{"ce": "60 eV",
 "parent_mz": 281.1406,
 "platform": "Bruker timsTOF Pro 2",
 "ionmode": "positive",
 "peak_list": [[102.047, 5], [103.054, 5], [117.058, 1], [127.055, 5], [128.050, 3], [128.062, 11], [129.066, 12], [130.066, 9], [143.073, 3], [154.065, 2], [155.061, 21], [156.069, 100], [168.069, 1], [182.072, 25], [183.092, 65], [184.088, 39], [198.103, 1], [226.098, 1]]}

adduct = [M+H]+
fragments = 184.088 C11H10N3+, 183.092 C12H11N2+, 182.072 C11H8N3+, 156.069 C10H8N2+, 155.061 C10H7N2+
formula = C16H16N4O
groups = urea; benzene ring; pyrimidine; alkyne
smiles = C#CCNC(=O)NC(C)c1ccc(-c2cncnc2)cc1
